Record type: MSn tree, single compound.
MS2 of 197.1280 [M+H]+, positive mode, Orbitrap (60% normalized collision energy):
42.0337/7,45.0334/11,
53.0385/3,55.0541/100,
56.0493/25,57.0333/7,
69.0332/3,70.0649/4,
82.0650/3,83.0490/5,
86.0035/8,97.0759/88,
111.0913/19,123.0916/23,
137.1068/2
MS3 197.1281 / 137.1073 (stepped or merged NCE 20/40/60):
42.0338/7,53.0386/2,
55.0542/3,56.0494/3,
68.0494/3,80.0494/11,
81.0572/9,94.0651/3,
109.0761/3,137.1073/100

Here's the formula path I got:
C10H17N2O2+, minus C2H4O2 gives C8H13N2+
{"formula": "C10H16N2O2", "smiles": "c1(C)cc(C)nn1C(C)C(C)C(=O)O"}
